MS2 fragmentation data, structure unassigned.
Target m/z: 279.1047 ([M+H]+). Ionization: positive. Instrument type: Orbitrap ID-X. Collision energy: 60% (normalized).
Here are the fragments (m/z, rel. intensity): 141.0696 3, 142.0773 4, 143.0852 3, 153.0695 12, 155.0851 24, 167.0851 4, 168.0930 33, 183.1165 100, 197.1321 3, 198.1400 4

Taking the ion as [M+H]+, the neutral mass is 279.1047 - 1.0073 = 278.0974 Da.
Against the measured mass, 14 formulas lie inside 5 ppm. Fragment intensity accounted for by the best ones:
C15H18O3S -0.9 ppm, 100%
C16H11FN4 +2.3 ppm, 44%
C5H14ClF3N8 -2.8 ppm, 96%
C15H16ClFN2 -4.2 ppm, 98%
Peak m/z 198.1400 is consistent with C15H18+, a subformula of C15H18O3S but not of C15H16ClFN2.
The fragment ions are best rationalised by C15H18O3S (delta -0.9 ppm, RDBE 7).
How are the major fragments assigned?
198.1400 C15H18+, loss of HO3S
183.1165 C14H15+, loss of CH4O3S
155.0851 C12H11+, loss of C3H8O3S
153.0695 C12H9+, loss of C3H10O3S
Conclusion: Gualenic acid, C15H18O3S, Cc1cc(S(=O)(=O)O)c2c(C)ccc(C(C)C)cc1-2.
